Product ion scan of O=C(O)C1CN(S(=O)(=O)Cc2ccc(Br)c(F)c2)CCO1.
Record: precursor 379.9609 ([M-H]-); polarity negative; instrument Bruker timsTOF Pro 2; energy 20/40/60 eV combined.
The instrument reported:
{"mass_to_charge": [78.919, 91.982, 130.051, 214.951, 249.910, 288.005, 291.945, 300.005, 335.972, 379.961], "I": [5, 3, 28, 7, 4, 5, 25, 21, 36, 100], "ann": ["Br-", "CH2NO2S-", "C5H8NO3-", "", "", "", "C9H8BrFNO2S-", "", "C11H12BrFNO3S-", "C12H12BrFNO5S-"]}
